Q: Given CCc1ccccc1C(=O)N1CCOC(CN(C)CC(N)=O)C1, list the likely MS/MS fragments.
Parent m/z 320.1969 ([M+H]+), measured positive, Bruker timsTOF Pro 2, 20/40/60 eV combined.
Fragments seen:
77.0388 (10%) 79.0544 (13%) 91.0543 (6%) 103.0544 (10%) 105.0702 (36%) 115.0545 (8%)
127.0871 (6%) 133.0651 (100%) 232.1337 (5%) 275.1757 (14%) 320.1973 (65%)
Collision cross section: 174.6
